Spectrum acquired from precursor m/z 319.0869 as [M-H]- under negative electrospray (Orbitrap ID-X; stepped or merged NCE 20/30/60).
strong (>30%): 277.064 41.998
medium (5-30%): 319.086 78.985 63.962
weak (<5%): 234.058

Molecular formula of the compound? C14H16N4O3S. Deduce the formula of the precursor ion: C14H15N4O3S-. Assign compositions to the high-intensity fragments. 78.985 CH3O2S-, 63.962 O2S-, 41.998 CNO-. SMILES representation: Cc1cc(-n2cccc2)c(S(C)(=O)=O)cc1C(=O)N=C(N)N. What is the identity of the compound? Eniporide.
